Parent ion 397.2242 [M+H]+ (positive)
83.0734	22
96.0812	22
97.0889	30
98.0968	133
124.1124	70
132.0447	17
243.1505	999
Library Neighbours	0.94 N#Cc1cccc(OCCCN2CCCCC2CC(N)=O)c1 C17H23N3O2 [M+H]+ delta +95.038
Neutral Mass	396.2161
Formula	C22H28N4O3
Smiles	N#Cc1cccc(OCCCN2CCCCC2c2nnc(C3CCOCC3)o2)c1
Name	3-(3-{2-[5-(oxan-4-yl)-1,3,4-oxadiazol-2-yl]piperidin-1-yl}propoxy)benzonitrile
Instrument	Bruker timsTOF Pro 2
Collision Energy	stepped 20/40/60 eV
Ccs	203.1
